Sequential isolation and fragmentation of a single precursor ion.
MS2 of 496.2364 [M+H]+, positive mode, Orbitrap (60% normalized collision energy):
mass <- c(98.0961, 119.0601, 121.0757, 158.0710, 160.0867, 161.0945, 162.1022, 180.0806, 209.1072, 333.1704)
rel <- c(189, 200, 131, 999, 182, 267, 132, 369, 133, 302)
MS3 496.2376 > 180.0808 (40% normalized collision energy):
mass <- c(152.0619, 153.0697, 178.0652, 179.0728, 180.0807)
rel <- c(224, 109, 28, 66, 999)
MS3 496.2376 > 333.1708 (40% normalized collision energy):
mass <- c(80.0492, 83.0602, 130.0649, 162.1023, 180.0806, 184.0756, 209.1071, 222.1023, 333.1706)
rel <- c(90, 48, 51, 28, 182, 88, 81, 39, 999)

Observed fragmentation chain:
C26H34N5O3S+ -(C6H13NO2S)-> C20H21N4O+
Question: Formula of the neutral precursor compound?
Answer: C26H33N5O3S
Question: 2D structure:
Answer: CC1CCN(S(=O)(=O)c2ccc3c(ccn3CCC(=O)N3CCN(c4ccccn4)CC3)c2)CC1
Question: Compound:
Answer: 3-{5-[(4-METHYLPIPERIDIN-1-YL)SULFONYL]-1H-INDOL-1-YL}-1-[4-(PYRIDIN-2-YL)PIPERAZIN-1-YL]PROPAN-1-ONE
